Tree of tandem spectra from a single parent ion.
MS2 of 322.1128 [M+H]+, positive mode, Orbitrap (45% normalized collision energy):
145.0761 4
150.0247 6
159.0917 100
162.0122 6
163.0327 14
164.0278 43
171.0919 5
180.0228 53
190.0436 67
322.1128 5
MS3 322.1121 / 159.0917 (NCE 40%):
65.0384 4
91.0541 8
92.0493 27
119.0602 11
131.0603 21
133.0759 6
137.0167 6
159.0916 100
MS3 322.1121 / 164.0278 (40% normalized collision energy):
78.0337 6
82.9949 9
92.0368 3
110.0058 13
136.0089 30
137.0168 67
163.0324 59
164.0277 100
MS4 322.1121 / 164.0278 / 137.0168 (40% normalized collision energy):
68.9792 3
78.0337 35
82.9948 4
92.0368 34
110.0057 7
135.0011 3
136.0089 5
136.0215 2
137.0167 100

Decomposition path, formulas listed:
C17H16N5S+, minus C7H5N3S gives C10H11N2+
C17H16N5S+, minus C10H10N2 gives C7H6N3S+, minus CHN gives C6H5N2S+
- Give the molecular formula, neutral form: C17H15N5S
- Structure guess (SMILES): Cc1nc2ccccc2n1C1CN(c2nc3cnccc3s2)C1
